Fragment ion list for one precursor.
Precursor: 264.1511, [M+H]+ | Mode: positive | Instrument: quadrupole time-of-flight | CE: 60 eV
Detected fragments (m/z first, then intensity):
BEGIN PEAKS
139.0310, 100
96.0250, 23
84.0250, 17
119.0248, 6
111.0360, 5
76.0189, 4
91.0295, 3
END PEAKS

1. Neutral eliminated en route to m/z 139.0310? C8H15N
2. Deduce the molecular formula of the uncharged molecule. C14H18FN3O
3. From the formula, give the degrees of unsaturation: 7
4. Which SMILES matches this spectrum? N(C(=O)N1CC2CCCCC2C1)c1cncc(F)c1
5. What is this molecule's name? (3aR,7aS)-N-(5-fluoropyridin-3-yl)-octahydro-1H-isoindole-2-carboxamide
